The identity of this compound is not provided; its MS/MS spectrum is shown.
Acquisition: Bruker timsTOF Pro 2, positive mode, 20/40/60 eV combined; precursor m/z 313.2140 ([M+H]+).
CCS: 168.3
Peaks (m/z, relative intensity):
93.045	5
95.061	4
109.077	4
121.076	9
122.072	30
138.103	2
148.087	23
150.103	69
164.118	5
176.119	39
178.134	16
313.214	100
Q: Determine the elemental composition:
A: C17H24N6
Q: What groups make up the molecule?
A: aniline nitrogen; pyrimidine
Q: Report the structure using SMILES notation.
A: CCc1nc(C)cc(N2CCCN(c3ccc(C)nn3)CC2)n1
